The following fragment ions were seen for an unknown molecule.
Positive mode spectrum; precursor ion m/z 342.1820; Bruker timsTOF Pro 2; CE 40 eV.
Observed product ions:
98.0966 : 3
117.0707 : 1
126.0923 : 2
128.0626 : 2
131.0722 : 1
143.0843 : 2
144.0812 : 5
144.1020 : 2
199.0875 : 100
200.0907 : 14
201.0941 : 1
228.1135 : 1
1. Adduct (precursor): [M+H]+
2. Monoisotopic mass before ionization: 341.1739
3. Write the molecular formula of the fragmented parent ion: C19H24N3O3+
4. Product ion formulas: 199.0875 C12H11N2O+, 98.0966 C6H12N+
5. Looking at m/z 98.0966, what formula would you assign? C6H12N+
6. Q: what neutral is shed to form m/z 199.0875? C7H13NO2
7. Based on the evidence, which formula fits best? C19H23N3O3
8. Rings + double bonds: 10
9. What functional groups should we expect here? carboxylic acid, amide, benzene ring, piperidine, pyrazole
10. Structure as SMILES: c1(-c2cc(C(=O)N3CCC(C)(C(=O)O)CC3)n[nH]2)ccc(C)cc1C
